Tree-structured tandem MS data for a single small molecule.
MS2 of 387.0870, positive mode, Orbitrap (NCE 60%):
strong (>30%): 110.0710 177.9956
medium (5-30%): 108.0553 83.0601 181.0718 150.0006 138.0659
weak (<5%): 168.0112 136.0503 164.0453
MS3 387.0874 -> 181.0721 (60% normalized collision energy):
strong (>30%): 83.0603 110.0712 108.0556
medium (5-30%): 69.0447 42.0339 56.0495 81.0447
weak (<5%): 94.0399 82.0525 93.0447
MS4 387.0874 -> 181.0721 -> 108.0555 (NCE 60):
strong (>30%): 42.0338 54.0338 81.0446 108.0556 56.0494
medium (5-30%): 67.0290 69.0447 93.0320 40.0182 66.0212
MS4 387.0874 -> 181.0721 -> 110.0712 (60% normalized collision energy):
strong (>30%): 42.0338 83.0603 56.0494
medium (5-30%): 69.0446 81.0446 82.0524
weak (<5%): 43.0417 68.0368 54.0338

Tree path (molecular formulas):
C16H15N6O4S+ -(C9H6N2O2S)-> C7H9N4O2+ -(C2H3NO2)-> C5H6N3+
C16H15N6O4S+ -(C9H6N2O2S)-> C7H9N4O2+ -(C2HNO2)-> C5H8N3+
{"adduct": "[M+H]+", "formula": "C16H14N6O4S", "smiles": "Cn1ccnc1C1(CNC(=O)c2cc3cc[nH]c(=O)c3s2)NC(=O)NC1=O"}
